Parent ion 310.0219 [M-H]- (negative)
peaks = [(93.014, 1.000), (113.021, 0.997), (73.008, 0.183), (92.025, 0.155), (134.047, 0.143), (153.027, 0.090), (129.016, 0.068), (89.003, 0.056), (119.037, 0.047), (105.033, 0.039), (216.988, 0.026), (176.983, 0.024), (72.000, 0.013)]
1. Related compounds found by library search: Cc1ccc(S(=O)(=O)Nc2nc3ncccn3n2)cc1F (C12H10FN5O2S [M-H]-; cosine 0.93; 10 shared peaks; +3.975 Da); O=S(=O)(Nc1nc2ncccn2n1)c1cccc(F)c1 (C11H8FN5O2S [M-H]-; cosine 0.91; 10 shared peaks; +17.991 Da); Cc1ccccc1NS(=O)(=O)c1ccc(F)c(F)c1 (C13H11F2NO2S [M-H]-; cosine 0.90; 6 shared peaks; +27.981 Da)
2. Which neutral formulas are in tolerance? C11H7F2N5O2S (+1.0 ppm), C7H11Cl2N7O3 (-2.8 ppm), C7H15F2NO6S2 (-5.5 ppm), C9H6F5N5S (+8.9 ppm); 67 CHNOPSFCl formulas within 10 ppm
3. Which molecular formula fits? C11H7F2N5O2S
4. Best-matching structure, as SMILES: O=S(=O)(Nc1nc2ncccn2n1)c1cc(F)cc(F)c1
5. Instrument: Bruker timsTOF Pro 2
6. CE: 60 eV
7. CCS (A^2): 162.4
